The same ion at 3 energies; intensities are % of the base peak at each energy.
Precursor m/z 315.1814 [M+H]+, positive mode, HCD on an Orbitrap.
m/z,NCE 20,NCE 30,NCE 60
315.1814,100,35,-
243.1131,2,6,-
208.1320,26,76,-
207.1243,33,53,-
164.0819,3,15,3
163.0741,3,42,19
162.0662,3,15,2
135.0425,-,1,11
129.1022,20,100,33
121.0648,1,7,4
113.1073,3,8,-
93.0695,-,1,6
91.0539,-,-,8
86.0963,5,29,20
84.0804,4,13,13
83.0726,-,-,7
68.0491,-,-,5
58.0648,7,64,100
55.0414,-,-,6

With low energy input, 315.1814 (C17H23N4O2+) is the prominent product ion; with high energy input, 58.0648 (C3H8N+) is.
Which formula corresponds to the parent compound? C17H22N4O2. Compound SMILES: C(CNc1oc(COc2ccc(C)cc2)nc1C#N)CN(C)C. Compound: 5-{[3-(dimethylamino)propyl]amino}-2-[(4-methylphenoxy)methyl]-1,3-oxazole-4-carbonitrile.
